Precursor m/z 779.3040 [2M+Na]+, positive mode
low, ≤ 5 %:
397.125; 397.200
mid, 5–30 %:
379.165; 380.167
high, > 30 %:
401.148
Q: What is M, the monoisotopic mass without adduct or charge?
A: 378.1580
Q: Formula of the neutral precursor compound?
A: C22H22N2O4
Q: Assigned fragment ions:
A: 401.148 C22H22N2NaO4+
Q: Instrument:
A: Bruker timsTOF Pro 2
Q: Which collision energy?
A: 20/40/60 eV combined
Q: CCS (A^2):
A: 275.7
